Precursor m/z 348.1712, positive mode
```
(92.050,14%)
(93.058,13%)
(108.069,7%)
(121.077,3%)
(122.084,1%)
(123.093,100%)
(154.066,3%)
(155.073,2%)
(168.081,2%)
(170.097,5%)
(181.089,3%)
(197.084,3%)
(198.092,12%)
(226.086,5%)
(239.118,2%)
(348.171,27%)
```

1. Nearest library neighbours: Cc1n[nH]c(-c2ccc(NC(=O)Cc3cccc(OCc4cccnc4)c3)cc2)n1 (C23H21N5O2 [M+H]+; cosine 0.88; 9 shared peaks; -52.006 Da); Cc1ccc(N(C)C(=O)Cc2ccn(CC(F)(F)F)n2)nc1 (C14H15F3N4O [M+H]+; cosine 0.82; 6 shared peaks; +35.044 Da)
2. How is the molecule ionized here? [M+H]+
3. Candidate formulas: C15H27Cl2N5 (-1.2 ppm), C21H21N3O2 (+1.6 ppm), C20H26ClNO2 (-3.7 ppm), C11H27F2N5OS2 (+4.1 ppm), C11H27FN3O6P (+5.1 ppm); 51 CHNOPSFCl formulas within 10 ppm
4. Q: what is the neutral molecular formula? C21H21N3O2
5. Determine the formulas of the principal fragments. 198.092 C13H12NO+, 123.093 C7H11N2+, 108.069 C6H8N2+, 93.058 C6H7N+, 92.050 C6H6N+
6. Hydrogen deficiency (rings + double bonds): 13
7. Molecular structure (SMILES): Cc1cccc(N(C)C(=O)Cc2cccc(OCc3cccnc3)c2)n1
8. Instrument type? Bruker timsTOF Pro 2
9. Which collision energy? stepped 20/40/60 eV
10. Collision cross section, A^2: 174.2
